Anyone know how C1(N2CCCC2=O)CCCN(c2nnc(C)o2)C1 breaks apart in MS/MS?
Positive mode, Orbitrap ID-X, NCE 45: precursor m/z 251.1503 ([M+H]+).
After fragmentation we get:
strong (>30%): 98.0597 [C5H8NO+] 166.0974 [C8H12N3O+] 112.0502 [C4H6N3O+] 83.0237 [C3H3N2O+] 67.0539 [C5H7+] 84.0805 [C5H10N+] 138.1024 [C7H12N3+] 84.0553 [C3H6N3+] 251.1505 [C12H19N4O2+]
medium (5-30%): 86.0597 [C4H8NO+] 195.1127 70.0648 [C4H8N+]
